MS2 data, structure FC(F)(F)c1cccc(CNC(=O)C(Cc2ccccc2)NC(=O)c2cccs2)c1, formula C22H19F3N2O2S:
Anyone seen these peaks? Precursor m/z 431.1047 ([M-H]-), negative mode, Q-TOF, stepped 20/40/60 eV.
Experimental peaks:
s over 30%: 431.105 [C22H18F3N2O2S-] 304.097 347.103 [C21H16FN2S-] | m 5 to 30%: 256.047 97.005 145.027 [C7H4F3-] 126.002 [C5H4NOS-] | w up to 5%: 82.996 [C4H3S-] 131.051 [C9H7O-] 200.033 [C9H5F3NO-] 340.050 [C15H11F3N2O2S-] 103.055 [C8H7-]
